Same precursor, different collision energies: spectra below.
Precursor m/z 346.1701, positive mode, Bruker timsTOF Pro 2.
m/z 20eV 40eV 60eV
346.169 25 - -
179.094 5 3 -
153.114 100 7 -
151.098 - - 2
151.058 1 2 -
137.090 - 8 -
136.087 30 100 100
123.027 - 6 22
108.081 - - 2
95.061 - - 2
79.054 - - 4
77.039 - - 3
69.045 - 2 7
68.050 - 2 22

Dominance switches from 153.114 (C7H13N4+) to 136.087 (C7H10N3+) across the collision energy range.
adduct	[M+H]+
fragments	153.114 C7H13N4+, 136.087 C7H10N3+, 123.027 C7H7S+, 68.050 C4H6N+
formula	C17H23N5OS
smiles	Cc1ccc(SCCNC(=O)NC2CCCn3nc(C)nc32)cc1
